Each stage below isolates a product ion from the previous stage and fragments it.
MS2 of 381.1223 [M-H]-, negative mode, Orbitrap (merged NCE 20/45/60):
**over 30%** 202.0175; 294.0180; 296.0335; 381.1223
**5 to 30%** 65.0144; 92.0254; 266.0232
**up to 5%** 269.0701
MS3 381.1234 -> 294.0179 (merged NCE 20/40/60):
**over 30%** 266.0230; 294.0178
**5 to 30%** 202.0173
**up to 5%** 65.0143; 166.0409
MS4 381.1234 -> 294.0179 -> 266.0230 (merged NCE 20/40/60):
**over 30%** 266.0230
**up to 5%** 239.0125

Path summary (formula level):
C19H18ClN6O- -(C5H13N)-> C14H5ClN5O- -(CO)-> C13H5ClN5-
Q: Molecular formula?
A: C19H19ClN6O
Q: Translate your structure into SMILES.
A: CC(CN(C)C)Oc1nc(Nc2cc3cccc(Cl)c3cn2)cnc1C#N
